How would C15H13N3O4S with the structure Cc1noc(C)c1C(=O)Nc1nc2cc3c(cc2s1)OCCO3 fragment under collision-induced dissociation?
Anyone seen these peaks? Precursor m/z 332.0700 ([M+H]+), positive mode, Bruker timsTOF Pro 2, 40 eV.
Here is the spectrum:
SMALL PEAKS | 181.007, 192.012
MID-SIZE PEAKS | 210.035
BIG PEAKS | 82.029, 124.040, 209.038
Ion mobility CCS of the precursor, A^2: 175.8
